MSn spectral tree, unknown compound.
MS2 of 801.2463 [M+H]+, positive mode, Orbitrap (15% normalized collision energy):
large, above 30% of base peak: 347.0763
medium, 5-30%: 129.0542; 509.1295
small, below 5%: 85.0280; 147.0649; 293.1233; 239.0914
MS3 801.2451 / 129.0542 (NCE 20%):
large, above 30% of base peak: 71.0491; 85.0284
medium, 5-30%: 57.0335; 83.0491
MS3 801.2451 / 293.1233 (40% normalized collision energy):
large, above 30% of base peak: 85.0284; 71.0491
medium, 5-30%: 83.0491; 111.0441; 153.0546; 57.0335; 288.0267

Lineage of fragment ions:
C35H45O21+, minus C29H36O18 gives C6H9O3+
C35H45O21+, minus C23H24O13 gives C12H21O8+
Formula	C35H44O21
Class	Flavonoid glycosides
Smiles	COc1cc(-c2oc3cc(O)c(OC)c(O)c3c(=O)c2OC2OC(COC3OC(C)C(O)C(O)C3O)C(O)C(O)C2OC2OC(C)C(O)C(O)C2O)ccc1O
